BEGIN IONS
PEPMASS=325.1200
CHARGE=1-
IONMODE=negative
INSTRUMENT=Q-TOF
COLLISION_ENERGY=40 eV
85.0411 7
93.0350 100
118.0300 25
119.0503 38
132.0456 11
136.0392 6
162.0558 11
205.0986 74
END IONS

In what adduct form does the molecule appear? [M-H]-
Q: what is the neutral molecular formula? C18H18N2O4
In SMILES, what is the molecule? c1cc(C(=O)NCCNC(=O)c2ccc3c(c2)COC3)ccc1O
